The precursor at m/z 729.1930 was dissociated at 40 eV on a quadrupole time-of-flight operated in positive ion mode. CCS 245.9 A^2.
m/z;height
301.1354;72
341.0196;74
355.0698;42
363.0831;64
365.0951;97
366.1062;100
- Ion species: [2M+H]+
- What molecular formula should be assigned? C17H20N2O3S2
